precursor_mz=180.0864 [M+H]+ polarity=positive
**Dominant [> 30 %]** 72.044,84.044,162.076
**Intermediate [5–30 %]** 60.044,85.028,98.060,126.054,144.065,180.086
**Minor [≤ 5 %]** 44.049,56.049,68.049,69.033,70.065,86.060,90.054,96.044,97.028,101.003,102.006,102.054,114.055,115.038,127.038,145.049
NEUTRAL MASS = 179.0794
CANDIDATE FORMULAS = C6H13NO5 (-1.4 ppm)
FORMULA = C6H13NO5
CLASS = Organic oxygen compounds > Organooxygen compounds
SMILES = NC(C(O)C=O)C(O)C(O)CO
NAME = Kanosamine
INSTRUMENT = Orbitrap ID-X
COLLISION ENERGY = NCE 15%
